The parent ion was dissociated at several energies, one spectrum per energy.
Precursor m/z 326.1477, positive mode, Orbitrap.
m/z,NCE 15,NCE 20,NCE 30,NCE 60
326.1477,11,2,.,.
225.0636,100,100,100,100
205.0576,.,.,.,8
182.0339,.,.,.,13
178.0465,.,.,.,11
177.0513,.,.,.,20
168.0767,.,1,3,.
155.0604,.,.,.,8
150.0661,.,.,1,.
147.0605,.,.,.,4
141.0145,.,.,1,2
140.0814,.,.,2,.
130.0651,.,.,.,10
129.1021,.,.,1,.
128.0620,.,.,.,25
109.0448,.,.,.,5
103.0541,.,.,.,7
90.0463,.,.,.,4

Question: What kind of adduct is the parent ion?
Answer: [M+H]+
Question: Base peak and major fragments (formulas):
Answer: 225.0636 C11H8F3N2+; 178.0465 C10H6F2N+; 130.0651 C9H8N+
Question: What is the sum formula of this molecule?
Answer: C16H18F3N3O
Question: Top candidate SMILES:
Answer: FC(F)(F)c1ccn(-c2ccc(CNC3CCOCC3)cc2)n1
